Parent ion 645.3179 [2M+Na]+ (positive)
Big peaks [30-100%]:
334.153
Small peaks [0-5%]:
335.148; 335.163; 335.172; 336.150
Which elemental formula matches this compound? C18H21N3O2
Assign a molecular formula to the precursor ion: C36H42N6NaO4+
Instrument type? Bruker timsTOF Pro 2
Collision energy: 40 eV
Collision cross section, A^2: 252.1
